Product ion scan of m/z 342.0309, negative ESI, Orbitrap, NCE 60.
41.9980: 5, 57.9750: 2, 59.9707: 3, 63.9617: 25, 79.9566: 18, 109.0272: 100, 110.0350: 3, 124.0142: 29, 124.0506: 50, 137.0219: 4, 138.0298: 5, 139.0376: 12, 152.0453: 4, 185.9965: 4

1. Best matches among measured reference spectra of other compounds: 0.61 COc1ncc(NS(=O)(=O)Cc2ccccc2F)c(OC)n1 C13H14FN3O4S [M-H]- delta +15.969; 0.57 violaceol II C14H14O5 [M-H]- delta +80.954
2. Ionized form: [M-H]-
3. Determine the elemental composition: C13H14ClN3O4S
4. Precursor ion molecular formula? C13H13ClN3O4S-
5. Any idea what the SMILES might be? COc1ncc(NS(=O)(=O)Cc2cccc(Cl)c2)c(OC)n1
